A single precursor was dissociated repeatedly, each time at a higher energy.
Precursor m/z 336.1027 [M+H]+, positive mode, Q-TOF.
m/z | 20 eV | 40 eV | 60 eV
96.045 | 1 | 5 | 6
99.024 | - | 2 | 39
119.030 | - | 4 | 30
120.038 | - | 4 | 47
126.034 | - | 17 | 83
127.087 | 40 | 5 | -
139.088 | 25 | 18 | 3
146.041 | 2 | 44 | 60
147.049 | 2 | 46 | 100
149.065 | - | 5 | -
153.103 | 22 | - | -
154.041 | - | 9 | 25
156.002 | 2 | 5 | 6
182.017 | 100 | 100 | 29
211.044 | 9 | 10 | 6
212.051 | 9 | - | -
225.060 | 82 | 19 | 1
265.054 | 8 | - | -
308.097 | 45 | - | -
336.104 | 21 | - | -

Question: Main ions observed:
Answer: 139.088 C7H11N2O+, 127.087 C6H11N2O+
Question: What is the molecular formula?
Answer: C15H15ClFN5O
Question: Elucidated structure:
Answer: c1(-n2cc(CN(C)Cc3cc(C)on3)nn2)ccc(F)c(Cl)c1
